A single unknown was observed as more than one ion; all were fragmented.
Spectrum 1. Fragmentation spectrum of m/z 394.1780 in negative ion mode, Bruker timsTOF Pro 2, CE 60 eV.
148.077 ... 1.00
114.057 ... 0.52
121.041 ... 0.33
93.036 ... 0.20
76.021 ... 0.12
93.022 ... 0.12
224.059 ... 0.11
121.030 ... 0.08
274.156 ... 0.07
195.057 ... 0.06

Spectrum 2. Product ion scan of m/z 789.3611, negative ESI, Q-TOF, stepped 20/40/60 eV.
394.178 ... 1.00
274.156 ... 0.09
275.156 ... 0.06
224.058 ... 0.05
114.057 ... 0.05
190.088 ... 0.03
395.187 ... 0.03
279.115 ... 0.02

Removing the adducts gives 395.1853 from 394.1780 as [M-H]-, 395.1842 from 789.3611 as [2M-H]-.
Provide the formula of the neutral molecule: C22H25N3O4. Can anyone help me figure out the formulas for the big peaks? from the [2M-H]- precursor, 394.178 C22H24N3O4-, 274.156 C15H20N3O2-, 190.088 C11H12NO2-. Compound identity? N-{[6-(cyclopropylmethoxy)pyridin-3-yl]methyl}-1-(2-hydroxybenzoyl)pyrrolidine-2-carboxamide. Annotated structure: O=C(NCc1ccc(OCC2CC2)nc1)C1CCCN1C(=O)c1ccccc1O.
